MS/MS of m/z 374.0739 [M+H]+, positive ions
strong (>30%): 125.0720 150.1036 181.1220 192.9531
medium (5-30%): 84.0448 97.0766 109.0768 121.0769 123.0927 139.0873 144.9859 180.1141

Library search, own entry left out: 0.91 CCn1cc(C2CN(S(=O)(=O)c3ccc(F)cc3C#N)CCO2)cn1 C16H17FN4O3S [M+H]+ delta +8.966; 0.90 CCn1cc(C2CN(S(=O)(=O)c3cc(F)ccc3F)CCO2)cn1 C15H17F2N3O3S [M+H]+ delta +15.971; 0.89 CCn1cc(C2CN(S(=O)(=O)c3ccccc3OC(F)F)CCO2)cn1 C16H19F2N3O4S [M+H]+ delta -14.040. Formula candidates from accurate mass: C15H17ClFN3O3S (+0.8 ppm), C13H16FN5O3S2 (-3.3 ppm), C12H18Cl2F5NO2 (+8.4 ppm); 153 CHNOPSFCl formulas within 10 ppm. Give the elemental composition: C15H17ClFN3O3S. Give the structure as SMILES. CCn1cc(C2CN(S(=O)(=O)c3c(F)cccc3Cl)CCO2)cn1. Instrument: Bruker timsTOF Pro 2. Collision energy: 40 eV. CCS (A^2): 179.1.
